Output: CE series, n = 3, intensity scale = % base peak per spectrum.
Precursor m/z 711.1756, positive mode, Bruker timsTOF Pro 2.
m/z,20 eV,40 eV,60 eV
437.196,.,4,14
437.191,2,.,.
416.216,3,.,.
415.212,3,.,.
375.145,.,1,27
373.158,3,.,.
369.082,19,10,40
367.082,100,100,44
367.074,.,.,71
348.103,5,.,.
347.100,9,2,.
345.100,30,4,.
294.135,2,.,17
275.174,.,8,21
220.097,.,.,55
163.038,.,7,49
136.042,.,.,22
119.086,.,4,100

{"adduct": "[2M+Na]+", "fragments": "367.082 C18H17ClN2NaO3+; 220.097 C12H14NO3+", "formula": "C18H17ClN2O3", "smiles": "CN1CCN(C(=O)c2cccc3c2OCCO3)c2cc(Cl)ccc21", "name": "6-chloro-4-(2,3-dihydro-1,4-benzodioxine-5-carbonyl)-1-methyl-1,2,3,4-tetrahydroquinoxaline"}
